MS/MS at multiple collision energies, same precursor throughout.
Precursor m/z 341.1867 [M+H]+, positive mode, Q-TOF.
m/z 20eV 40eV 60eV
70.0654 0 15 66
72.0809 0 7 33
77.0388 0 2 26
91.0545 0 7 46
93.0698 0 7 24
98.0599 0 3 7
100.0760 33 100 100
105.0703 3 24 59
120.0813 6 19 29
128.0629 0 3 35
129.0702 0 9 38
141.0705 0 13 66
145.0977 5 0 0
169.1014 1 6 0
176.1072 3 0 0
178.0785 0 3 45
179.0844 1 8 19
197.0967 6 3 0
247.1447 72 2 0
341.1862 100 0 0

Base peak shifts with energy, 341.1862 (C20H25N2O3+) first, then 100.0760 (C5H10NO+) at the top of the ramp.
Question: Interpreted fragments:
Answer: 247.1447 C14H19N2O2+, 178.0785 C14H10+, 120.0813 C8H10N+, 105.0703 C8H9+, 100.0760 C5H10NO+, 93.0698 C7H9+, 91.0545 C7H7+, 77.0388 C6H5+
Question: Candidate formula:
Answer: C20H24N2O3
Question: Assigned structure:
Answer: CN1CCOC(C(=O)NCc2ccccc2COc2ccccc2)C1
